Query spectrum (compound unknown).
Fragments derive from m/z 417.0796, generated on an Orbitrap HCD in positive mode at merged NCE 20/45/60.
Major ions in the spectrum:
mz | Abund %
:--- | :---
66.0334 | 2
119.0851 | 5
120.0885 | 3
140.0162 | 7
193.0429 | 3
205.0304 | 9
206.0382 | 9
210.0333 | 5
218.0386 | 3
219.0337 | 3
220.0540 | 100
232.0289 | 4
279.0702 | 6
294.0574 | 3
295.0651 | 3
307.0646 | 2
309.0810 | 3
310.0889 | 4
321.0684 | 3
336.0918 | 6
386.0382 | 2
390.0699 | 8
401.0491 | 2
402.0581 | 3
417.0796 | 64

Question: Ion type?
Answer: [M+H]+
Question: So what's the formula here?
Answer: C17H16N6O3S2
Question: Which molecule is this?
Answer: XMU-MP-1
Question: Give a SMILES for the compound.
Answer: CN1C(=O)c2sccc2N(C)c2nc(Nc3ccc(S(N)(=O)=O)cc3)ncc21
